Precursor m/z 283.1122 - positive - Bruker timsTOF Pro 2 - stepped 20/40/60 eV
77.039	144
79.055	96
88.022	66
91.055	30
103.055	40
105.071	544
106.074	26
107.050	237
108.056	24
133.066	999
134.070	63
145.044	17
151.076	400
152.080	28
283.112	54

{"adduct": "[M+H]+", "formula": "C13H18N2O3S", "fragments": "151.076 C9H11O2+, 133.066 C9H9O+, 107.050 C7H7O+, 105.071 C8H9+, 77.039 C6H5+", "diagnostic_ions": "91.055 = benzyl/tropylium; 77.039 = phenyl", "groups": "amide; alcohol; secondary amine; thioether; benzene ring", "smiles": "O=C(NCc1ccccc1OCCO)C1CSCN1"}
